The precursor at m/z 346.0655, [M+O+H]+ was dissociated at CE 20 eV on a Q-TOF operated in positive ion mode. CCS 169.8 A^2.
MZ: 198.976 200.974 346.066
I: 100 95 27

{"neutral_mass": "329.0627", "formula": "C14H20BrNO3", "fragments": "198.976 C8H8BrO+", "smiles": "O(C)c1cc(Br)ccc1CN1CC(OC)CC1CO"}
